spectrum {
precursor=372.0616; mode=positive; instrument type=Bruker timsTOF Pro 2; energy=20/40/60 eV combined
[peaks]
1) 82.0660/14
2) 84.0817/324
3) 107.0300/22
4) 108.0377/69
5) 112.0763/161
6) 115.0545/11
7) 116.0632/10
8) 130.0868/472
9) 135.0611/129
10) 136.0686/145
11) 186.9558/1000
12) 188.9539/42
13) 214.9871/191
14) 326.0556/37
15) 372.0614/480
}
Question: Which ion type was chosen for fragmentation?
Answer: [M+H]+
Question: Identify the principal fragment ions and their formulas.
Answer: 214.9871 C9H9BrF+, 186.9558 C7H5BrF+, 136.0686 C9H9F+, 135.0611 C9H8F+, 130.0868 C6H12NO2+, 112.0763 C6H10NO+, 108.0377 C7H5F+, 84.0817 C5H10N+
Question: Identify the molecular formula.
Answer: C16H19BrFNO3
Question: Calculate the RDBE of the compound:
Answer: 7
Question: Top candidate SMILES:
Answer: C1CN(C(=O)C(C)Cc2ccc(F)c(Br)c2)CC1(C)C(=O)O
